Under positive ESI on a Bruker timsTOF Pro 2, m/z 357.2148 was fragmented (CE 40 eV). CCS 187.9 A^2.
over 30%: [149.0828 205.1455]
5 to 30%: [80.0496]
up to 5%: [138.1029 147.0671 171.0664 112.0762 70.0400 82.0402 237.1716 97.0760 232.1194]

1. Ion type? [M+H]+
2. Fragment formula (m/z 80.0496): C5H6N+
3. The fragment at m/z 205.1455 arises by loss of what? C6H8N4O
4. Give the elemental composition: C17H24N8O
5. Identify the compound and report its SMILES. COC1CC(c2nnc3cnccn23)N(Cc2ncnn2CC(C)C)C1
